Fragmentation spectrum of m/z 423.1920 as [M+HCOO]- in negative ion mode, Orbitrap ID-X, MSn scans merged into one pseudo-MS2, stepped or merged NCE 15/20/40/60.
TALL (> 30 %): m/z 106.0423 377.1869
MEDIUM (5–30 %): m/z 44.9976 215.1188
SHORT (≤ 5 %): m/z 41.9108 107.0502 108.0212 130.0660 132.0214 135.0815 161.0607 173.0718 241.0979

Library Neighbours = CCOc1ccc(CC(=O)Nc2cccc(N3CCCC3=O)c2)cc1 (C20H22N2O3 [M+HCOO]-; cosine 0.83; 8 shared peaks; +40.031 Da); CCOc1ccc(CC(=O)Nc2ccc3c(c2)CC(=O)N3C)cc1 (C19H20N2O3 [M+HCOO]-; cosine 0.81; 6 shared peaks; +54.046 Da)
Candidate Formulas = C20H30ClF3O (+0.2 ppm), C23H26N2O3 (-1.4 ppm), C15H28ClFN6O2 (-2.2 ppm), C17H31ClF4O2 (-2.8 ppm), C12H28F2N4O7 (+3.2 ppm); 31 CHNOPSFCl formulas within 5 ppm
Formula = C23H26N2O3
Fragments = 377.1869 C23H25N2O3-; 215.1188 C13H15N2O-; 135.0815 C9H11O-; 106.0423 C7H6O-
Smiles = CCOc1ccc(CC(=O)Nc2ccc3c(c2)CCCN3C(=O)C2CC2)cc1
